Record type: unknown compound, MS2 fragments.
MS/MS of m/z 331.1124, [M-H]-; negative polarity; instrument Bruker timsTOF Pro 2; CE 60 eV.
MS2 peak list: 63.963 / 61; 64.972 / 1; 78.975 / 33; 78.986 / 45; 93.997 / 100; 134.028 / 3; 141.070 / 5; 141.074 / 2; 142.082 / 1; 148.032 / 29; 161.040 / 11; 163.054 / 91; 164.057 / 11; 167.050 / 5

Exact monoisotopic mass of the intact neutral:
332.1195
What's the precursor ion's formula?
C17H19N2O3S-
Annotated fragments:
163.054 C5H11N2O2S-; 93.997 CH4NO2S-; 78.986 CH3O2S-; 78.975 HNO2S-; 63.963 O2S-
Which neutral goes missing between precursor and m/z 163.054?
C12H8O
Neutral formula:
C17H20N2O3S
Which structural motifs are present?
amide, sulfonamide, benzene ring, pyrrolidine
Putative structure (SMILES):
C(=O)(Cc1cccc2ccccc12)N1CCC(NS(C)(=O)=O)C1
